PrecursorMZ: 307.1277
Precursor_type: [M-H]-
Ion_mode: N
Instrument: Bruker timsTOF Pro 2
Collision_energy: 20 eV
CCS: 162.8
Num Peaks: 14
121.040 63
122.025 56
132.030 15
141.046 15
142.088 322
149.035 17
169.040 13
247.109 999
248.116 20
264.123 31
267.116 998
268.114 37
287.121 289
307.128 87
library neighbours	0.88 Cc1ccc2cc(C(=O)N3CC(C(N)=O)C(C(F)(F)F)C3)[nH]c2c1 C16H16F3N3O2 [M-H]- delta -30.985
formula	C13H19F3N2O3
neutral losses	FH (hydrogen fluoride) to 287.121; CHNO (isocyanic acid) to 264.123
smiles	NC(=O)C1CN(C(=O)C2(O)CCCCC2)CC1C(F)(F)F
